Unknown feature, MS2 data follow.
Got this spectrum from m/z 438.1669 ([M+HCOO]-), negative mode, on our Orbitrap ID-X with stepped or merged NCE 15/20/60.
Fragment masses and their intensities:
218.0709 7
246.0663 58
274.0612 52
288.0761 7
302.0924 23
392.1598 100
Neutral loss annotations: CH2O2 (formic acid from the adduct) to 392.1598. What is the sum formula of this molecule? C22H23N3O4. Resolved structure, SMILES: C#Cc1cccc(Nc2ncnc3cc(OCCOC)c(OCCOC)cc23)c1. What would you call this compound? Erlotinib.
